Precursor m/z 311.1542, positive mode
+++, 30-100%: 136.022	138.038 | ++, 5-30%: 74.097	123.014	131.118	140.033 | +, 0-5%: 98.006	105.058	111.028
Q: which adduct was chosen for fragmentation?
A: [M+H]+
Q: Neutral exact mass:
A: 310.1463
Q: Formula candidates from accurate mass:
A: C14H28ClO3P (+1.5 ppm), C14H22N4O2S (+1.9 ppm), C12H27N2O3PS (-3.5 ppm), C16H20F2N2O2 (-7.6 ppm), C12H21F3N4S (+9.7 ppm); 30 CHNOPSFCl formulas within 10 ppm
Q: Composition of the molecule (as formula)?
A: C14H22N4O2S
Q: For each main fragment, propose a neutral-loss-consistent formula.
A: 138.038 C7H8NS+, 136.022 C7H6NS+, 123.014 C6H5NS+
Q: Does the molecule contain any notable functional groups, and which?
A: amide; urea; thiazole
Q: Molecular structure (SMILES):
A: CC(C)CNC(=O)CNC(=O)NC(c1nccs1)C1CC1
Q: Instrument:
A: Bruker timsTOF Pro 2
Q: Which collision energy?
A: 40 eV
Q: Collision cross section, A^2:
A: 175.0
